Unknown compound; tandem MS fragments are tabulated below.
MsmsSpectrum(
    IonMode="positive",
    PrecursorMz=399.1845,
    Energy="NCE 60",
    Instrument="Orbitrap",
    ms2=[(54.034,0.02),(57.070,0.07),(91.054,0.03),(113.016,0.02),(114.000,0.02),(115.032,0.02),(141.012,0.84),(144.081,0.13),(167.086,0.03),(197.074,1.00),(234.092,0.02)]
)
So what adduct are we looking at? [M+H]+
Give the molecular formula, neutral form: C21H26N4O2S
Assigned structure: [nH]1cc(CCNC(=O)c2sc(N(CC(C)C)C(C)=O)nc2C)c2ccccc12
